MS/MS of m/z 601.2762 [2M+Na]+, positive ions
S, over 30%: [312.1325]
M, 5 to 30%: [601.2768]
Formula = C15H19N3O3
Instrument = Bruker timsTOF Pro 2
Collision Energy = 20 eV
Ccs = 257.7
